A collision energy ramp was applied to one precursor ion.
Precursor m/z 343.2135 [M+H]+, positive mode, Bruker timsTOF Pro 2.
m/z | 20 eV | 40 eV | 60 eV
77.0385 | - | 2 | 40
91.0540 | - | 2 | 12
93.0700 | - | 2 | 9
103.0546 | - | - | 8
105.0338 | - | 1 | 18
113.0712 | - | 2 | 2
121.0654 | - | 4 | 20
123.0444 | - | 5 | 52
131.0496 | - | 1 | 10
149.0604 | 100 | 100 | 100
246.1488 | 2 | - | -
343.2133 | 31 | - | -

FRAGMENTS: 149.0604 C9H9O2+; 131.0496 C9H7O+; 123.0444 C7H7O2+; 121.0654 C8H9O+; 105.0338 C7H5O+; 91.0540 C7H7+; 77.0385 C6H5+
FORMULA: C19H26N4O2
SMILES: Cc1nc(C)n(CC2CCCN(Cc3ccc4c(c3)OCCO4)C2)n1
